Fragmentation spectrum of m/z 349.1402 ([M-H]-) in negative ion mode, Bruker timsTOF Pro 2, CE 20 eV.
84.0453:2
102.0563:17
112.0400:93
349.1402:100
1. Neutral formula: C17H22N2O6
2. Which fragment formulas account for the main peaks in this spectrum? 112.0400 C5H6NO2-, 102.0563 C4H8NO2-
3. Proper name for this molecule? 3-{1-[1-(3,5-dimethoxyphenyl)-5-oxopyrrolidin-3-yl]-N-methylformamido}propanoic acid
4. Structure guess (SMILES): COc1cc(OC)cc(N2CC(C(=O)N(C)CCC(=O)O)CC2=O)c1
